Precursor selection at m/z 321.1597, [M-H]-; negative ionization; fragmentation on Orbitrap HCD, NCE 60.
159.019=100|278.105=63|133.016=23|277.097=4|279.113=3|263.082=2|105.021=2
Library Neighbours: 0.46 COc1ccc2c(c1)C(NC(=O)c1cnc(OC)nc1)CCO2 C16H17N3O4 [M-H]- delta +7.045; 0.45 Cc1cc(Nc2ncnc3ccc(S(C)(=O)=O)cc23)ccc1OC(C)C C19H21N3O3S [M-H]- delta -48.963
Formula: C20H22N2O2
Fragments: 279.113 C17H15N2O2-, 278.105 C17H14N2O2-, 277.097 C17H13N2O2-, 159.019 C8H3N2O2-
Neutral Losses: C3H6 (propene) to 279.113
Smiles: c1cc(C(C)C)ccc1-c1nc(=O)n(C(C)C)c2ccc(O)cc12
